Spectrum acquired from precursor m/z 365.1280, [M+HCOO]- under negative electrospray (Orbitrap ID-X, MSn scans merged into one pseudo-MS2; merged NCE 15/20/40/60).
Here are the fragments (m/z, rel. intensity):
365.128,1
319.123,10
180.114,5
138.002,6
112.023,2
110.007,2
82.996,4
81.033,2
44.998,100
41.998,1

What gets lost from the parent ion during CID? CH2O2 (formic acid from the adduct) to 319.123
Deduce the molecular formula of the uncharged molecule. C15H20N4O2S
SMILES: N(Cc1cccs1)C(=O)Nc1cnn(CC2CCCCO2)c1
